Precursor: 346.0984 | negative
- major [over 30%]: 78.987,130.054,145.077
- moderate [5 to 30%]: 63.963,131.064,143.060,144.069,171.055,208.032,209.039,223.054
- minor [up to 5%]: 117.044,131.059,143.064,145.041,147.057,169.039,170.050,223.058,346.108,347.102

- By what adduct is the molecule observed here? [M-H]-
- Candidate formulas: C13H11F2N9O (+0.6 ppm), C15H17N5O3S (+1.3 ppm), C12H24ClFNO5P (-2.3 ppm), C10H18ClN9OS (+3.8 ppm); 82 CHNOPSFCl formulas within 10 ppm
- Top-ranked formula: C15H17N5O3S
- Precursor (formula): C15H16N5O3S-
- Which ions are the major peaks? 223.054 C10H11N2O2S-; 209.039 C9H9N2O2S-; 145.077 C9H9N2-; 144.069 C9H8N2-; 130.054 C8H6N2-; 78.987 CH3O2S-; 63.963 O2S-
- Which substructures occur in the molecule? amide; sulfone; benzene ring; imidazole; pyrazole
- Which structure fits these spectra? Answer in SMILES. Cn1cc(NC(=O)Cn2c(CS(C)(=O)=O)nc3ccccc32)cn1
- MS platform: Bruker timsTOF Pro 2
- Which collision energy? 40 eV
- CCS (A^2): 184.0
